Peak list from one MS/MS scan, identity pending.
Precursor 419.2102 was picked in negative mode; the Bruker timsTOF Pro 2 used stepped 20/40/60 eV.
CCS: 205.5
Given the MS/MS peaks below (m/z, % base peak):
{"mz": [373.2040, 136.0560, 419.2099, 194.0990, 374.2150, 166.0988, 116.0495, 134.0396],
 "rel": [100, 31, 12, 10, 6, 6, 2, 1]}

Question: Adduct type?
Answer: [M+HCOO]-
Question: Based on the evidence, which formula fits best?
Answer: C20H27FN4O2
Question: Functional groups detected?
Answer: amide, tertiary amine, benzene ring, morpholine, pyrazole, aryl fluoride
Question: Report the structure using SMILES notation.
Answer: CC(C)(C)n1cc(C(=O)NCC(c2cccc(F)c2)N2CCOCC2)cn1
Question: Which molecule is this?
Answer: 1-tert-butyl-N-[2-(3-fluorophenyl)-2-(morpholin-4-yl)ethyl]-1H-pyrazole-4-carboxamide
